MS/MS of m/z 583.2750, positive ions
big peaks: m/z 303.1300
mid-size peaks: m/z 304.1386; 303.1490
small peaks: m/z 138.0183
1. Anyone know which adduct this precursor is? [2M+Na]+
2. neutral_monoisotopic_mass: 280.1423
3. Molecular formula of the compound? C14H20N2O4
4. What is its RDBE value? 6
5. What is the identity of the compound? 4-({[(4-methyl-1,2-oxazol-3-yl)methyl]carbamoyl}methyl)cyclohexane-1-carboxylic acid
6. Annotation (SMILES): C1CC(C(=O)O)CCC1CC(=O)NCc1nocc1C
7. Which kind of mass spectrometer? Bruker timsTOF Pro 2
8. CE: 20 eV
9. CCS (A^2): 218.9
